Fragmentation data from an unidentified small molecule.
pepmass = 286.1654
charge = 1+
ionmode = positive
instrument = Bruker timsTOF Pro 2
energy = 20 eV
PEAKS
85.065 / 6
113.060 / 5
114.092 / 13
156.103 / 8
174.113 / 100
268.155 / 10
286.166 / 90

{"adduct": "[M+H]+", "precursor_ion": "C14H24NO5+", "neutral_losses": "H2O (water) to 268.155", "formula": "C14H23NO5", "rdbe": "4", "name": "3-[1-(oxan-3-yl)-N-[(oxolan-2-yl)methyl]formamido]propanoic acid", "smiles": "O=C(O)CCN(CC1CCCO1)C(=O)C1CCCOC1"}
